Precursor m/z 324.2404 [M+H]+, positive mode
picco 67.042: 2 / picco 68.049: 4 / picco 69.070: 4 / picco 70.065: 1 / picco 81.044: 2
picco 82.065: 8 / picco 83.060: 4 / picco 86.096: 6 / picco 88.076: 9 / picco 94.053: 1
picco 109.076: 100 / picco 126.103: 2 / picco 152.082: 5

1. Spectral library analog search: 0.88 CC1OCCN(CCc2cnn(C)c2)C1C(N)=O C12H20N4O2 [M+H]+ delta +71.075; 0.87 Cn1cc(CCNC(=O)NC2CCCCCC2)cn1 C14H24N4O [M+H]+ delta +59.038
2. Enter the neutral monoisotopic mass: 323.2321
3. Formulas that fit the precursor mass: C13H30FN5O3 (-0.4 ppm), C14H34N3O3P (-2.0 ppm), C16H29N5O2 (+3.1 ppm), C13H33N5O2S (-7.3 ppm), C21H29N3 (-9.4 ppm); 9 CHNOPSFCl formulas within 10 ppm
4. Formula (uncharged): C16H29N5O2
5. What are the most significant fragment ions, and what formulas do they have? 152.082 C7H10N3O+; 109.076 C6H9N2+; 88.076 C4H10NO+; 86.096 C5H12N+; 83.060 C4H7N2+; 82.065 C5H8N+; 69.070 C5H9+; 68.049 C4H6N+
6. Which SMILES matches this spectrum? CCC(C)(CNC(=O)NCCc1cnn(C)c1)N1CCOCC1
7. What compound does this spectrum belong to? 3-[2-(1-methyl-1H-pyrazol-4-yl)ethyl]-1-[2-methyl-2-(morpholin-4-yl)butyl]urea
8. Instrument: Bruker timsTOF Pro 2
9. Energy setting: 60 eV
10. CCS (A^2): 171.4
